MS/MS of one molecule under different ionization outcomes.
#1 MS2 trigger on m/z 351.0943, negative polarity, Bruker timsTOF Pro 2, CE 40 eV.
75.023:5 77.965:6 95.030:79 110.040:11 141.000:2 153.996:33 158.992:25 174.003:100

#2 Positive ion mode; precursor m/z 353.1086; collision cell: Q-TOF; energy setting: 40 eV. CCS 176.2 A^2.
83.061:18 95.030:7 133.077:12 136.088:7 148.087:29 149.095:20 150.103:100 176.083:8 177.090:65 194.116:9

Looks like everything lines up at 352.1016 from 351.0943 as [M-H]-; 352.1013 from 353.1086 as [M+H]+ neutral.
1. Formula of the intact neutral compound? C15H17FN4O3S
2. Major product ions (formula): from the [M+H]+ precursor, 150.103 C8H12N3+, 148.087 C8H10N3+, 95.030 C6H4F+, 83.061 C4H7N2+
3. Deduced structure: c1ccc(F)c(S(=O)(=O)NC2CCC(=O)NC2c2ccnn2C)c1
